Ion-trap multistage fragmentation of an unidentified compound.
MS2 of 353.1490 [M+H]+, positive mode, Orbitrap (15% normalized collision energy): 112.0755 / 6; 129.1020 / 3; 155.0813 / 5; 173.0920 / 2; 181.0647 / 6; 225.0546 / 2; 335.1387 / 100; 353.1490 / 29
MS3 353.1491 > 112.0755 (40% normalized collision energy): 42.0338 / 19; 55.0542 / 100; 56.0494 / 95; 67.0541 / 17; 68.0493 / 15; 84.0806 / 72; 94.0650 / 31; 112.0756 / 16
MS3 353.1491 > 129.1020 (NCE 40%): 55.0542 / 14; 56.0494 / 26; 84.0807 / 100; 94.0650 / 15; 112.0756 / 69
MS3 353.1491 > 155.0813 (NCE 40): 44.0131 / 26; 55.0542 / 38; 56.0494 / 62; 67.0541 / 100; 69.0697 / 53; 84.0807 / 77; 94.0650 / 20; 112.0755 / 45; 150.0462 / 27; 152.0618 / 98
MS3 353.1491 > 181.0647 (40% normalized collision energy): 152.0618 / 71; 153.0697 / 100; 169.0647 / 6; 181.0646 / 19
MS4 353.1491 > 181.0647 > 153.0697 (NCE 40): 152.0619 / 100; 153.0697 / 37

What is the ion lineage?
C20H21N2O4+ -(C14H11NO3)-> C6H10NO+
C20H21N2O4+ -(C14H8O3)-> C6H13N2O+
C20H21N2O4+ -(C13H10O2)-> C7H11N2O2+
C20H21N2O4+ -(C7H12N2O3)-> C13H9O+ -(CO)-> C12H9+
- What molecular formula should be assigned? C20H20N2O4
- Give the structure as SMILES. c1(C(=O)O)ccccc1-c1ccccc1C(=O)N1CCC(C(N)=O)CC1
